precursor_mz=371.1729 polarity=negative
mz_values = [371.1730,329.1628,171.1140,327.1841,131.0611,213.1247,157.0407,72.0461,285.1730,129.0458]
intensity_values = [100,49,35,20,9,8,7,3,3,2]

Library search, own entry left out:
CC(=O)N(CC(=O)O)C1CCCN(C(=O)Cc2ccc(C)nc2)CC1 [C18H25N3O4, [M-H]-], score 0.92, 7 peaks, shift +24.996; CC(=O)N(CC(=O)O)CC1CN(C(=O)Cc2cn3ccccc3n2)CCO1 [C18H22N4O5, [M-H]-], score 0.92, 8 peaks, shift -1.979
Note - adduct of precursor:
[M-H]-
What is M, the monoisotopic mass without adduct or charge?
372.1798
Composition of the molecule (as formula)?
C19H24N4O4
State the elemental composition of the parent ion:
C19H23N4O4-
Annotate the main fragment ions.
329.1628 C17H21N4O3-; 327.1841 C18H23N4O2-; 213.1247 C10H17N2O3-; 171.1140 C8H15N2O2-; 157.0407 C9H5N2O-; 131.0611 C8H7N2-
Rings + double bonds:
10
Q: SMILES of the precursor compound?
CC(=O)N(CC(=O)O)C1CCCN(C(=O)Cc2cn3ccccc3n2)CC1
MS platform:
Bruker timsTOF Pro 2
Collision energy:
20/40/60 eV combined
CCS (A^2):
184.3
